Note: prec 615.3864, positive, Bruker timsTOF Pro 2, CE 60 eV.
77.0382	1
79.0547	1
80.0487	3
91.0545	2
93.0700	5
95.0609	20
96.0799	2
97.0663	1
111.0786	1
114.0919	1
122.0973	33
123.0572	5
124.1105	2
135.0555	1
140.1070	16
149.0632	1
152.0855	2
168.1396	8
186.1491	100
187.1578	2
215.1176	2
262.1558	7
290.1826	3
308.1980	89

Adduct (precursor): [2M+H]+. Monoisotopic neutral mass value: 307.1896. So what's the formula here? C16H25N3O3. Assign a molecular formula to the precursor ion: C32H51N6O6+. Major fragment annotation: 308.1980 C16H26N3O3+; 186.1491 C10H20NO2+; 140.1070 C8H14NO+; 122.0973 C8H12N+; 95.0609 C5H7N2+. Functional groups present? amide; alcohol; piperidine; pyrazole. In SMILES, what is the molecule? CCOC1CC(O)C12CCN(C(=O)Cc1cc(C)[nH]n1)CC2.
